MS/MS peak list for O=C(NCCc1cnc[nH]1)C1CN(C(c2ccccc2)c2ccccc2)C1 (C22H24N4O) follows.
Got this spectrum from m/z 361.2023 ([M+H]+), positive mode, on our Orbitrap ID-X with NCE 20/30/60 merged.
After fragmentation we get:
Mass | I(rel) | annotation
91.054 | 301 | C7H7+
152.062 | 180 | 
165.070 | 199 | C13H9+
166.077 | 74 | C13H10+
167.086 | 999 | C13H11+
254.118 | 259 | 
361.201 | 103 | C22H25N4O+
